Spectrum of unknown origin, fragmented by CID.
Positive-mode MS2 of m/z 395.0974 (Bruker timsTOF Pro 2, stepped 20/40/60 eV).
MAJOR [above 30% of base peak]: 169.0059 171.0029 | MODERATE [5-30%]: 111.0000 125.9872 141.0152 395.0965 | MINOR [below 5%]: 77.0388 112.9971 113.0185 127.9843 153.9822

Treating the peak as [M+H]+ leaves a neutral of 395.0974 - 1.0073 = 394.0901 Da.
formula_candidates=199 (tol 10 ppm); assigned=C19H17ClF2N2O3; error=+1.4 ppm; rdbe=11
Reading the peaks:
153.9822 C7H3ClO2+, loss of C12H15F2N2O
141.0152 C7H3F2O+, loss of C12H15ClN2O2
113.0185 C6H3F2+, loss of C13H15ClN2O3
77.0388 C6H5+, loss of C13H13ClF2N2O3; phenyl
Substructures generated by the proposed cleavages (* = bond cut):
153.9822 *Oc1ccc(Cl)cc1C(*)=O
141.0152 *C(=O)c1ccc(F)cc1F
113.0185 *c1ccc(F)cc1F
Note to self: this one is c1(F)ccc(C(=O)N2CCN(C(=O)c3cc(Cl)ccc3OC)CC2)c(F)c1, C19H17ClF2N2O3.
